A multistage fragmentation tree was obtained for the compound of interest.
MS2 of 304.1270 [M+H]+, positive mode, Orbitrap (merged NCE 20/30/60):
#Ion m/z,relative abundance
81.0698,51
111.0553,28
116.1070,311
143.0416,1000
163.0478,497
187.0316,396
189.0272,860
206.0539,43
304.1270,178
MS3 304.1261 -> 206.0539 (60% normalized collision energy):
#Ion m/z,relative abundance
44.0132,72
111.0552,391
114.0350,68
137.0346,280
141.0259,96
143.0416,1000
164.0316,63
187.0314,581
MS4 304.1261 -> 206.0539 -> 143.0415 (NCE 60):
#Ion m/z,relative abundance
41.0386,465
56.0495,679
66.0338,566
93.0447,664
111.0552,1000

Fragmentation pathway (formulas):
C13H17F3N3O2+ -(C6H10O)-> C7H7F3N3O+ -(CH2FNO)-> C6H5F2N2+
{"formula": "C13H16F3N3O2", "smiles": "O=C(Nc1ccc(C(F)(F)F)nc1)NC1(CO)CCCC1", "name": "3-[1-(hydroxymethyl)cyclopentyl]-1-[6-(trifluoromethyl)pyridin-3-yl]urea"}
